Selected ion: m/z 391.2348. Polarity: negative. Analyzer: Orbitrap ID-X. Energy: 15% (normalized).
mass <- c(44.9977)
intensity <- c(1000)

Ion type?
[M+HCOO]-
Mass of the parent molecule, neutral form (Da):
346.2369
Best-fit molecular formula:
C19H30N4O2
Can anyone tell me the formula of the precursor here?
C20H31N4O4-
Which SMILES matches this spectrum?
CCC1(C)CN(C(=O)NCc2cc(C)nc(N3CCCC3)c2)CCO1
